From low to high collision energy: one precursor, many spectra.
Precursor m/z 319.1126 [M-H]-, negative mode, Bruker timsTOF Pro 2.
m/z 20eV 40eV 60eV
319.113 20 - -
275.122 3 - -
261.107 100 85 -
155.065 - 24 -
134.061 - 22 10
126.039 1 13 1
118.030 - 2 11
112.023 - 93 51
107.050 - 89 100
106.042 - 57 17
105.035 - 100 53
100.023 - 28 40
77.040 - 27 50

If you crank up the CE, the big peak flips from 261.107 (C14H17N2OS-) to 107.050 (C7H7O-).
Identify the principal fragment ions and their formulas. 261.107 C14H17N2OS-, 155.065 C7H11N2S-, 134.061 C8H8NO-, 126.039 C6H8NS-, 112.023 C5H6NS-, 107.050 C7H7O-, 106.042 C7H6O-, 105.035 C7H5O-
State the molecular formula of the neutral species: C16H20N2O3S
Identify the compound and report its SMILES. C(=O)(O)COc1ccc(CN(C)Cc2csc(CC)n2)cc1
